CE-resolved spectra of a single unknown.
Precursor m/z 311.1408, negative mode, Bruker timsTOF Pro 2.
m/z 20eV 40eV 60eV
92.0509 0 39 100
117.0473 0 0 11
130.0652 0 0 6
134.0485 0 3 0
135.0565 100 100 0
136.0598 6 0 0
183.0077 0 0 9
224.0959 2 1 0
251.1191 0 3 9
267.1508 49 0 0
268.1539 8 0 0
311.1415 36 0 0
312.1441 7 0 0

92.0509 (C6H6N-) becomes the base peak at high energy, while 135.0565 (C7H7N2O-) holds that role at low energy.
{"adduct": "[M-H]-", "formula": "C18H20N2O3", "name": "6-methyl-5-({[4-(propan-2-yl)phenyl]methyl}carbamoyl)pyridine-3-carboxylic acid", "smiles": "Cc1ncc(C(=O)O)cc1C(=O)NCc1ccc(C(C)C)cc1"}
